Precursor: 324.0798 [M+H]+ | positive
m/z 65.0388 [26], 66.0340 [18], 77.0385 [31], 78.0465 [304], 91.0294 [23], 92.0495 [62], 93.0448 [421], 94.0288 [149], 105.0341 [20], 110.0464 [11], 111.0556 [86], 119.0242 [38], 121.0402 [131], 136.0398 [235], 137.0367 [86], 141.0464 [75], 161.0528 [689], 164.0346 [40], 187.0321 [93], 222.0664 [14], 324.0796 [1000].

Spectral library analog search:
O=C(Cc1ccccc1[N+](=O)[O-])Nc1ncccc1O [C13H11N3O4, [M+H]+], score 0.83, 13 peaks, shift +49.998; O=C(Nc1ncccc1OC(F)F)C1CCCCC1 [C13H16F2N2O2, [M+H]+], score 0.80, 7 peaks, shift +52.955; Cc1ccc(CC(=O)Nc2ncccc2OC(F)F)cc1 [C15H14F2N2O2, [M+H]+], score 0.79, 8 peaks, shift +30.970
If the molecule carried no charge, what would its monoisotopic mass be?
323.0718
Which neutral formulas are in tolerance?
C14H11F2N3O4 (+2.4 ppm), C11H15ClF5NO2 (+4.3 ppm), C9H11F6N3O3 (+6.4 ppm); 75 CHNOPSFCl formulas within 10 ppm
Neutral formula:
C14H11F2N3O4
Parent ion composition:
C14H12F2N3O4+
Which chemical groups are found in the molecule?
amide; nitro; benzene ring; pyridine
Give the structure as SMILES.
O=C(Cc1ccccc1[N+](=O)[O-])Nc1ncccc1OC(F)F
Which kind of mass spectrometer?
Bruker timsTOF Pro 2
CE:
20/40/60 eV combined
CCS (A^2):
163.3
